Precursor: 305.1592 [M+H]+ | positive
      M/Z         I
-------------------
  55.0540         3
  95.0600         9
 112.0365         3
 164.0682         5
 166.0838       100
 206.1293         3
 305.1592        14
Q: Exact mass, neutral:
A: 304.1511
Q: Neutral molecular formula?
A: C13H19F3N4O
Q: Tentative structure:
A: CC(C(=O)NC1CCN(CC(F)(F)F)CC1)n1cccn1
Q: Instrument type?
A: Orbitrap ID-X
Q: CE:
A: NCE 30
